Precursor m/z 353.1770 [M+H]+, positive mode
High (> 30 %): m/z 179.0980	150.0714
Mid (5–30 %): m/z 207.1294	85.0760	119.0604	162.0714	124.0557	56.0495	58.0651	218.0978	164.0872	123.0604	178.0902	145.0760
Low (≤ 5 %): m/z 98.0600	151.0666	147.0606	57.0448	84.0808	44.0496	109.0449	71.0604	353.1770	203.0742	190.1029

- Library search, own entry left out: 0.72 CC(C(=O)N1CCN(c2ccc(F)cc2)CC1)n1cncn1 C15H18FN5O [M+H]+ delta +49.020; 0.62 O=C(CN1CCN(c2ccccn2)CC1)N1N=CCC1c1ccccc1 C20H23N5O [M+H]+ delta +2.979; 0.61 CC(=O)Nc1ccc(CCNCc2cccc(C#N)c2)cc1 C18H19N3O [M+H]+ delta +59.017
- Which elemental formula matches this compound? C20H21FN4O
- Label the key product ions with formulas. 207.1294 C12H16FN2+; 179.0980 C10H12FN2+; 162.0714 C10H9FN+; 150.0714 C9H9FN+; 124.0557 C7H7FN+; 119.0604 C7H7N2+; 85.0760 C4H9N2+; 56.0495 C3H6N+
- SMILES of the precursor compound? CC(C(=O)N1CCNC(c2cccc(F)c2)C1)n1cnc2ccccc21
- MS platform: Orbitrap ID-X
- Which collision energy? 45% (normalized)
